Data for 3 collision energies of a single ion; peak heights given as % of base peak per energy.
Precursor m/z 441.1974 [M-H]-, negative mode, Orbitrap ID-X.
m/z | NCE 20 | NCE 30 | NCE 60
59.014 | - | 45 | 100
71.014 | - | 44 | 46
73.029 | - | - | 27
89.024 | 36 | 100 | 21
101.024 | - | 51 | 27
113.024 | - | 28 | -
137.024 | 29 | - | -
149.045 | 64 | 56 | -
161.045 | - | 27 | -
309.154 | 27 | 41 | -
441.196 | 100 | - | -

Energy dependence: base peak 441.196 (C18H33O12-) at low CE -> 59.014 (C2H3O2-) at high CE.
1. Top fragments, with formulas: 309.154 C13H25O8-, 161.045 C6H9O5-, 149.045 C5H9O5-, 137.024 C7H5O3-, 113.024 C5H5O3-, 101.024 C4H5O3-, 89.024 C3H5O3-, 73.029 C3H5O2-
2. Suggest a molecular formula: C18H34O12
3. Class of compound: Fatty acyl glycosides
4. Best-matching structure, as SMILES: CC(C)C(O)(CO)CCOC1OC(COC2OCC(O)(CO)C2O)C(O)C(O)C1O
